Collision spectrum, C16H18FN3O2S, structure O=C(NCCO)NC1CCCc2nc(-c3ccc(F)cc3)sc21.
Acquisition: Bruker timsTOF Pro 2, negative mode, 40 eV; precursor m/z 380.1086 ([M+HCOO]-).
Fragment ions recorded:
247.071 1.00 (C13H12FN2S-)
86.025 0.85 (C3H4NO2-)
218.044 0.10 (C12H9FNS-)
334.106 0.04 (C16H17FN3O2S-)
334.097 0.03
334.112 0.03
316.108 0.02
Collision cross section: 193.3
